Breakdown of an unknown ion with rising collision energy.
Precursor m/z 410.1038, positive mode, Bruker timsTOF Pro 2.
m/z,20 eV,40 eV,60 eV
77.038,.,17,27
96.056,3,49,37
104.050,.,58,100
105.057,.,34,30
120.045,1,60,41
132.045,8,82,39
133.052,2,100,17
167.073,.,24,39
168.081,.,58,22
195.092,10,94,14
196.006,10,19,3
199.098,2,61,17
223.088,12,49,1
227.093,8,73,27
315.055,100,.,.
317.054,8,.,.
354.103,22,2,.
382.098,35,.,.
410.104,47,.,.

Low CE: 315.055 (C14H11N4O3S+) most intense. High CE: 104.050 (C7H6N+) most intense.
{"adduct": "[M+H]+", "fragments": "315.055 C14H11N4O3S+, 196.006 C8H6NO3S+, 132.045 C8H6NO+, 120.045 C7H6NO+, 105.057 C7H7N+, 104.050 C7H6N+, 96.056 C4H6N3+, 77.038 C6H5+", "formula": "C18H15N7O3S", "smiles": "O=C(Cn1nnc2ccccc21)Nc1ccc(S(=O)(=O)Nc2ncccn2)cc1", "name": "2-(1H-1,2,3-benzotriazol-1-yl)-N-{4-[(pyrimidin-2-yl)sulfamoyl]phenyl}acetamide"}
